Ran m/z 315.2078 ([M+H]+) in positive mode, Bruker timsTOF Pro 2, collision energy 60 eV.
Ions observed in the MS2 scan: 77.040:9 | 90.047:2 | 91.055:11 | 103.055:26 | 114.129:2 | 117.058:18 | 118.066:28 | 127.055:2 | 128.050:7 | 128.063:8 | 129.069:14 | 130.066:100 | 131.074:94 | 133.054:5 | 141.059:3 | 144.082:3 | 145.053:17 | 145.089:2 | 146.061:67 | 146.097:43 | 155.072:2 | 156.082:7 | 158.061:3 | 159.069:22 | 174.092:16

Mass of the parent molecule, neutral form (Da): 314.1994. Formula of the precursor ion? C19H27N2O2+. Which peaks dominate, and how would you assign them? 146.061 C9H8NO+; 131.074 C9H9N+; 130.066 C9H8N+. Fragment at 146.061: C9H8NO+. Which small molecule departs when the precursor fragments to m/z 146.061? C10H19NO. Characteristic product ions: 130.066 = indolylmethyl (quinolinium), 77.040 = phenyl. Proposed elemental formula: C19H26N2O2. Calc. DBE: 8. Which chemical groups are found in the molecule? amide, benzene ring, indole. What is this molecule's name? N-cyclopentyl-2-(4-ethoxy-1H-indol-3-yl)-N-ethylacetamide. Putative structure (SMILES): CCOc1cccc2[nH]cc(CC(=O)N(CC)C3CCCC3)c12.
